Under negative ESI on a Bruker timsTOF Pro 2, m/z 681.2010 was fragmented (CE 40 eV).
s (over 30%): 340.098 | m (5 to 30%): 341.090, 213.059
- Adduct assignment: [2M-H]-
- Candidate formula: C14H19N3O5S
